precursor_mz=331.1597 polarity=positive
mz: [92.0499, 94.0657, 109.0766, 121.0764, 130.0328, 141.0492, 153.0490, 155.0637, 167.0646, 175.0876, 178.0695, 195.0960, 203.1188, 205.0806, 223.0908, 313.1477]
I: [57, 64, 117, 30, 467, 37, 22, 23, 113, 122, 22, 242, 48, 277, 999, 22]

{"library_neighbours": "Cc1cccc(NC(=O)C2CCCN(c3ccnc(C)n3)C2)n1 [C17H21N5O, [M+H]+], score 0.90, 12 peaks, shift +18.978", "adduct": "[M+H]+", "candidate_formulas": "C14H23FN4O2S (-0.5 ppm), C14H29ClFO3P (-0.8 ppm), C17H22N4OS (+3.0 ppm); 45 CHNOPSFCl formulas within 10 ppm", "formula": "C17H22N4OS", "fragments": "223.0908 C11H15N2OS+; 205.0806 C11H13N2S+; 195.0960 C10H15N2S+", "rdbe": "9", "smiles": "Cc1cccnc1NC(=O)C1CCCN(c2nc(C)c(C)s2)C1", "instrument": "Bruker timsTOF Pro 2", "collision_energy": "40 eV", "ccs": "176.6"}
